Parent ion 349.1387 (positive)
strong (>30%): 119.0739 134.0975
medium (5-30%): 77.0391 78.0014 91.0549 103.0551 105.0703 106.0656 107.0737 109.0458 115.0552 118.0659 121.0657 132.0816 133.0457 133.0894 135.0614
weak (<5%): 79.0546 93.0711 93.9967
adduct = [M+H]+
neutral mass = 348.1308
candidate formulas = C18H21FN2O2S (+1.9 ppm), C16H23F2O4P (+3.5 ppm), C11H24ClF2N4O2P (+6.0 ppm), C10H18ClFN10O (-6.7 ppm), C16H20F4N2S (+8.9 ppm); 86 CHNOPSFCl formulas within 10 ppm
formula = C18H21FN2O2S
fragments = 135.0614 C9H8F+; 133.0457 C9H6F+; 77.0391 C6H5+
smiles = CNS(=O)(=O)c1ccc(C(C)NC2(c3cccc(F)c3)CC2)cc1
instrument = Bruker timsTOF Pro 2
collision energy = 60 eV
ccs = 185.9
